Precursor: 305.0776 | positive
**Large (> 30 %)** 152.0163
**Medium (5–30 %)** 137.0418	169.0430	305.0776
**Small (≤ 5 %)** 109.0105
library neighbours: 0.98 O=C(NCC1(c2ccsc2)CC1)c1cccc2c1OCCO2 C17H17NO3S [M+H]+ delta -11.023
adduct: [M+H]+
neutral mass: 304.0704
formula: C15H16N2OS2
precursor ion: C15H17N2OS2+
smiles: CSc1ncccc1C(=O)NCC1(c2ccsc2)CC1
name: 2-(methylsulfanyl)-N-{[1-(thiophen-3-yl)cyclopropyl]methyl}pyridine-3-carboxamide
instrument: Orbitrap ID-X
collision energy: NCE 20%
